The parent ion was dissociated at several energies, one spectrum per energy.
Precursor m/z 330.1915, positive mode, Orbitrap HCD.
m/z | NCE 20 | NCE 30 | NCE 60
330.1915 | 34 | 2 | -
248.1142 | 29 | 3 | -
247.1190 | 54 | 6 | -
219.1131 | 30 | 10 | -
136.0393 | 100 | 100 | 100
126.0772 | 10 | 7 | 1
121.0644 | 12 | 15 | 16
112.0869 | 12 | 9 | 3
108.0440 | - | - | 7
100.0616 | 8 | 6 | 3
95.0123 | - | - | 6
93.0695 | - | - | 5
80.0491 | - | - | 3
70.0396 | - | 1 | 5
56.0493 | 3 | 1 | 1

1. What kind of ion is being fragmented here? [M+H]+
2. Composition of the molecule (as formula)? C17H23N5O2
3. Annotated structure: CCCn1cnnc1C1CCCCN1C(=O)c1ccc(OC)nc1
